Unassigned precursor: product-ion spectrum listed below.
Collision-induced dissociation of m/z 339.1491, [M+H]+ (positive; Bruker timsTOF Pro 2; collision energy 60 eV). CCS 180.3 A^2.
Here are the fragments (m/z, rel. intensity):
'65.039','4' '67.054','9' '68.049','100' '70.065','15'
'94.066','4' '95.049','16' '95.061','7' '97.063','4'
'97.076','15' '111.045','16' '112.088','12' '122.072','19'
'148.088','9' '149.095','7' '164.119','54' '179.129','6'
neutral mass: 338.1413
formula: C15H22N4O3S
rdbe: 7
groups: sulfonamide; furan
smiles: Cc1cc(S(=O)(=O)NC2CCCn3nc(C(C)C)nc32)c(C)o1
